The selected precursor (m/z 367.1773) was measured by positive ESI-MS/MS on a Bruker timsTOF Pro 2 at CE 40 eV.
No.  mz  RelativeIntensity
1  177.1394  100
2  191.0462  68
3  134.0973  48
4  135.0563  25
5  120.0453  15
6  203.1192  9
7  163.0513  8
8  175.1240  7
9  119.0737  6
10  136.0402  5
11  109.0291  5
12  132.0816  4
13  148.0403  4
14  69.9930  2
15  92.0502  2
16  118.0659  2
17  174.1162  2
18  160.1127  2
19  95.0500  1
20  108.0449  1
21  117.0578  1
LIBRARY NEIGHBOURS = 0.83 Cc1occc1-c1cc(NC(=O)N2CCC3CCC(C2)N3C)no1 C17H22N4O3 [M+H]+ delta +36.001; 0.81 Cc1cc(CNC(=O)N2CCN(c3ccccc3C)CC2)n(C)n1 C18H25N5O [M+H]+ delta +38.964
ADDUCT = [M+H]+
CANDIDATE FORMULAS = C20H22N4O3 (+2.3 ppm), C16H28ClFN2O4 (-5.8 ppm), C15H28F2N4S2 (-6.3 ppm); 62 CHNOPSFCl formulas within 10 ppm
FORMULA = C20H22N4O3
PRECURSOR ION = C20H23N4O3+
FRAGMENTS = 191.0462 C9H7N2O3+; 177.1394 C11H17N2+; 134.0973 C9H12N+
RDBE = 12
SMILES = Cc1ccccc1N1CCN(C(=O)Nc2cc(-c3ccoc3C)on2)CC1
NAME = N-[5-(2-methylfuran-3-yl)-1,2-oxazol-3-yl]-4-(2-methylphenyl)piperazine-1-carboxamide
